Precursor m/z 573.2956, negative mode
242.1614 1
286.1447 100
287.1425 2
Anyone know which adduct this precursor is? [2M-H]-. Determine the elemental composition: C17H21NO3. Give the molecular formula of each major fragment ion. 286.1447 C17H20NO3-. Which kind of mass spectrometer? Bruker timsTOF Pro 2. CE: 20 eV. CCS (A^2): 239.2.
